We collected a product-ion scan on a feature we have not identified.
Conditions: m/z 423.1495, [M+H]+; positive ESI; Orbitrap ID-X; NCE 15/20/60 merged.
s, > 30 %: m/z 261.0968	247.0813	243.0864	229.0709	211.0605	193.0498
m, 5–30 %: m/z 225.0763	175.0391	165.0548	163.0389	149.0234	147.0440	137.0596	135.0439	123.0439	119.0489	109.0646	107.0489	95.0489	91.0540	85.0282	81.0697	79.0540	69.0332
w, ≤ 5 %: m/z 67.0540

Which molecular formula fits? C17H26O12
Best-matching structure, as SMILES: COC(=O)C1=COC(OC2OC(CO)C(O)C(O)C2O)C2C(CO)C(O)C(O)C12
